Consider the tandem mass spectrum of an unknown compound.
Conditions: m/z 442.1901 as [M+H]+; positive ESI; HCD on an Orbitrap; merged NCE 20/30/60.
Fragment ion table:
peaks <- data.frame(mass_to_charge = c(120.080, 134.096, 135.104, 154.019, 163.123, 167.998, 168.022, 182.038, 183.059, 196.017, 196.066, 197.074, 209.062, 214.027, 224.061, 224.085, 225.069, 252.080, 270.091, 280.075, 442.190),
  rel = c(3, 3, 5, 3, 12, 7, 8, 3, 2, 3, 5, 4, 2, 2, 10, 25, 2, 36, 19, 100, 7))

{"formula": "C22H27N5O3S", "groups": "amide; lactam; aniline nitrogen; thioether; benzene ring; piperazine", "smiles": "CC(C)CN1C(=O)CSc2cnn(CC(=O)N3CCN(c4ccccc4)CC3)c(=O)c21"}
